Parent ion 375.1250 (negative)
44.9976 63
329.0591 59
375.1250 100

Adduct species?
[M+Cl]-
Best-fit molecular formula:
C15H24N4O3S
SMILES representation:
C1CC(CNC(=O)Nc2ccccc2)CCN1S(=O)(=O)N(C)C
Instrument:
Orbitrap ID-X
Collision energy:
NCE 20
